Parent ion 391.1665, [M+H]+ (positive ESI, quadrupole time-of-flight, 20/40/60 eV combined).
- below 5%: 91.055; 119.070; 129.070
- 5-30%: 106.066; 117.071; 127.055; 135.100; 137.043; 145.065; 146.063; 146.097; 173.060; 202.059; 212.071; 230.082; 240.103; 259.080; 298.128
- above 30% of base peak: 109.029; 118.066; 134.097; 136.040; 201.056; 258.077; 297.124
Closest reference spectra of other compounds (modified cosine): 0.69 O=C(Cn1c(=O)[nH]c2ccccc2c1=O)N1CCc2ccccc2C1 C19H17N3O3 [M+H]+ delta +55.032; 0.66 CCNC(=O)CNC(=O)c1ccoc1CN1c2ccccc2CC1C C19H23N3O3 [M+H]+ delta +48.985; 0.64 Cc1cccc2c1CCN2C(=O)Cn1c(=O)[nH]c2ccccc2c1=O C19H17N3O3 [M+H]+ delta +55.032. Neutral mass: 390.1580. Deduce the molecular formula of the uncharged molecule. C23H22N2O4. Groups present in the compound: amide, benzene ring, furan. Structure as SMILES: O=C(NCC(=O)N1CCCc2ccccc21)c1occc1COc1ccccc1.
